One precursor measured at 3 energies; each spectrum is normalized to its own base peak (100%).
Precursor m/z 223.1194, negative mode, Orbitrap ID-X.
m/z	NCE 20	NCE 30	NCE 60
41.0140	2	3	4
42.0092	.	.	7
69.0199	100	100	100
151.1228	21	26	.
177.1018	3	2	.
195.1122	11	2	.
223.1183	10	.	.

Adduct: [M-H]-
Fragments: 69.0199 CHN4-
Formula: C10H16N4O2
Class: Azoles / Tetrazoles
Smiles: O=C(O)CC1(Cn2cnnn2)CCCCC1
